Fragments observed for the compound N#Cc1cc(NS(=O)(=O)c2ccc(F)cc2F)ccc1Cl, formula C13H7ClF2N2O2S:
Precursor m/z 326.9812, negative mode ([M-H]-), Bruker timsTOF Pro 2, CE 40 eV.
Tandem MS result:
207.037 [100]
243.014 [94]
151.007 [51]
149.999 [42]
306.977 [20]
148.992 [10]
129.016 [8]
223.007 [7]
CCS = 164.1
